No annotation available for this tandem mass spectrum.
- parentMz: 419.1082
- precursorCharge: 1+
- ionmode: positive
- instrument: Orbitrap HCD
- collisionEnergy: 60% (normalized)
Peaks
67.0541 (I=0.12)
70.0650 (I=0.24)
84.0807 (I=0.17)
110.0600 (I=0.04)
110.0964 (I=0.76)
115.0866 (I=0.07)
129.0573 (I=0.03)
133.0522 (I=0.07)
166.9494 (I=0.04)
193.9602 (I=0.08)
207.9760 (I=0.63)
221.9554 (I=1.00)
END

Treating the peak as [M+H]+ leaves a neutral of 419.1082 - 1.0073 = 418.1009 Da.
Elemental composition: C19H23BrN4O2, +1.2 ppm, RDBE 10.
Main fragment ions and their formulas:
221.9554 C9H5BrNO+, loss of C10H19N3O
110.0964 C7H12N+, loss of C12H12BrN3O2
84.0807 C5H10N+, loss of C14H14BrN3O2; tetrahydropyridinium (piperidine type)
70.0650 C4H8N+, loss of C15H16BrN3O2; pyrrolinium (proline/pyrrolidine immonium)
67.0541 C5H7+, loss of C14H17BrN4O2
Annotation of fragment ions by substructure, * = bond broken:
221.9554 *C(=O)c1cc2c(Br)cccc2[nH]1
84.0807 *C1CCN(*)CC1
70.0650 *C1CCCN1*
Pretty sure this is NC(=O)C1CCCN1C1CCN(C(=O)c2cc3c(Br)cccc3[nH]2)CC1 - formula checks out as C19H23BrN4O2.
